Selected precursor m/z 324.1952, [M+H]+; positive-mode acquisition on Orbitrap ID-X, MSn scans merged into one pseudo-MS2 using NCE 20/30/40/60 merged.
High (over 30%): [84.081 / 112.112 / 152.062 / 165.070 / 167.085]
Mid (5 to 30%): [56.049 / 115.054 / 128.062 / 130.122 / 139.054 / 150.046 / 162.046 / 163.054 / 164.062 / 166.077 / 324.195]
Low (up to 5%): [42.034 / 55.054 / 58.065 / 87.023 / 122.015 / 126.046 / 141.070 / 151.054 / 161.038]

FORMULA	C21H25NO2
GROUPS	ester, tertiary amine, benzene ring, piperidine
SMILES	CCN1CCCC(OC(=O)C(c2ccccc2)c2ccccc2)C1
NAME	piperidolate
